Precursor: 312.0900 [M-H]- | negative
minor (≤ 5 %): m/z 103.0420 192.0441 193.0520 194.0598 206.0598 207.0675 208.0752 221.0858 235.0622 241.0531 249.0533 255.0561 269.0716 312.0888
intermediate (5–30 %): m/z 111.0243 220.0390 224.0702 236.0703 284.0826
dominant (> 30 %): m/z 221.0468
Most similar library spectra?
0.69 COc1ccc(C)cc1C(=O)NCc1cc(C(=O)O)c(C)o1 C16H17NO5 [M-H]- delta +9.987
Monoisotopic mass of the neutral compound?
313.0975
Determine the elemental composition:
C15H12FN5O2
Propose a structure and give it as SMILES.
COc1ccc(C(=O)Nc2cccc(-c3nn[nH]n3)c2)c(F)c1
MS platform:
Orbitrap ID-X
Which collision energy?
30% (normalized)
